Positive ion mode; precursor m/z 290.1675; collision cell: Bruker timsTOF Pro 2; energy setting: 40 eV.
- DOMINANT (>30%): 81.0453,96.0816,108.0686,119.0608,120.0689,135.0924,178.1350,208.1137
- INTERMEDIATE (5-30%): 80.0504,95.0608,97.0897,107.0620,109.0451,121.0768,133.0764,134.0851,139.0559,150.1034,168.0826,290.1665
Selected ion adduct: [M+H]+
Possible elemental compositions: C16H20FN3O (+4.1 ppm), C13H24FN3OS (-7.6 ppm), C9H17F2N9 (+9.4 ppm); 13 CHNOPSFCl formulas within 10 ppm
Molecular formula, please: C16H20FN3O
Functional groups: tertiary amine; benzene ring; piperidine; pyrazole; aryl fluoride
Best-matching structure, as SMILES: Fc1cccc(OCCN2CCCC(c3ccn[nH]3)C2)c1
